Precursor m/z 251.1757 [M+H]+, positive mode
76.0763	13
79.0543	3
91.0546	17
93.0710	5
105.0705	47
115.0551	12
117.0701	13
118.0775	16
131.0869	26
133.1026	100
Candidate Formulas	C14H22N2O2 (+1.2 ppm), C7H22N8S (-1.6 ppm), C9H23ClN6 (+4.6 ppm), C7H19FN8O (+7.3 ppm); 7 CHNOPSFCl formulas within 10 ppm
Formula	C14H22N2O2
Fragments	133.1026 C10H13+, 131.0869 C10H11+, 105.0705 C8H9+
Rdbe	5
Groups	alcohol, urea, benzene ring
Smiles	Cc1ccc(CCNC(=O)NCC(C)O)c(C)c1
Instrument	Bruker timsTOF Pro 2
Collision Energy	40 eV
Ccs	154.5
